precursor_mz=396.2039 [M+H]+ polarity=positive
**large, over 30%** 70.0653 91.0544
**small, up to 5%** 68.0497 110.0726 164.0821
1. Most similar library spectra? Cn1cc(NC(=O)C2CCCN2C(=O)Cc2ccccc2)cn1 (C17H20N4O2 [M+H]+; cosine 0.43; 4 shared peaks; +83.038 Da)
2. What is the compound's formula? C21H25N5O3
3. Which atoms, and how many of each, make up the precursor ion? C21H26N5O3+
4. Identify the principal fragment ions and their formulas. 91.0544 C7H7+; 70.0653 C4H8N+
5. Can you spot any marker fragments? 91.0544 = benzyl/tropylium, 70.0653 = pyrrolinium (proline/pyrrolidine immonium)
6. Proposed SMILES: Cn1cc(N2CCC(NC(=O)C3CCCN3C(=O)Cc3ccccc3)C2=O)cn1
7. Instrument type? Bruker timsTOF Pro 2
8. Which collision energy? 60 eV
9. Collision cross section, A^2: 192.8
